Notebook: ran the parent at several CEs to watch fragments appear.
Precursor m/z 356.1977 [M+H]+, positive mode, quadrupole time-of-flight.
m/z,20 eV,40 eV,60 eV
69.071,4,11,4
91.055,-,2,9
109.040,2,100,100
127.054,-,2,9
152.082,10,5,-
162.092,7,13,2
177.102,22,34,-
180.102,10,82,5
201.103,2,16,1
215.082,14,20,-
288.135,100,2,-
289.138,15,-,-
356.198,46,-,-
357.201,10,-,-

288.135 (C15H18N3O3+) dominates at low energy and 109.040 (C5H5N2O+) at high energy.
Question: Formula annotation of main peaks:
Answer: 288.135 C15H18N3O3+; 215.082 C12H11N2O2+; 201.103 C12H13N2O+; 180.102 C10H14NO2+; 177.102 C10H13N2O+; 162.092 C10H12NO+; 109.040 C5H5N2O+; 69.071 C5H9+
Question: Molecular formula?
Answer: C20H25N3O3
Question: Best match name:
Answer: 3-{4-[1-(1-cyclopropylethyl)-5-methyl-1H-pyrazole-3-carbonyl]morpholin-2-yl}phenol
Question: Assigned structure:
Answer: Cc1cc(C(=O)N2CCOC(c3cccc(O)c3)C2)nn1C(C)C1CC1
